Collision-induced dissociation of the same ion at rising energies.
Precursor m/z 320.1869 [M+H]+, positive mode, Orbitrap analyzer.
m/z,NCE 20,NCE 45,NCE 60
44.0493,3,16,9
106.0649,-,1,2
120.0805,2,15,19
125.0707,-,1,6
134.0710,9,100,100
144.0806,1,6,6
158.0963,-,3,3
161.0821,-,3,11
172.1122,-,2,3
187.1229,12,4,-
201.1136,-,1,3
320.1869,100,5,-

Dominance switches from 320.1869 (C19H22N5+) to 134.0710 (C7H8N3+) across the collision energy range.
Determine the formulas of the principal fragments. 187.1229 C12H15N2+, 161.0821 C8H9N4+, 134.0710 C7H8N3+, 44.0493 C2H6N+. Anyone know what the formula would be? C19H21N5. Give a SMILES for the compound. c1ccc2c(N3CCN(c4cc(C)nc(C)n4)CC3)nccc2c1.
